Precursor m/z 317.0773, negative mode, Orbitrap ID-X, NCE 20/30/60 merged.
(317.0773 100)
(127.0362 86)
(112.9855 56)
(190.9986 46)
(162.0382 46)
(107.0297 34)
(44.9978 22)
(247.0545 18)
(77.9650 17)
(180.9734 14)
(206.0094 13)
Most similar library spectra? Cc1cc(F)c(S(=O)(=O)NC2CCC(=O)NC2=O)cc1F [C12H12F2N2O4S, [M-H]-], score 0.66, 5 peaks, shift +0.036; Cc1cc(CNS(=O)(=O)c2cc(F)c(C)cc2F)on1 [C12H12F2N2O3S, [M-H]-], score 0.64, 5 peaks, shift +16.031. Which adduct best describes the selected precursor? [M-H]-. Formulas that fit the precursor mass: C17H19O2PS (+0.8 ppm), C13H16F2N2O3S (-1.2 ppm), C7H17F2N6O2PS (+2.0 ppm); 35 CHNOPSFCl formulas within 5 ppm. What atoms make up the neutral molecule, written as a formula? C13H16F2N2O3S. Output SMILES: Cc1cc(F)c(S(=O)(=O)NC2CCCCNC2=O)cc1F.
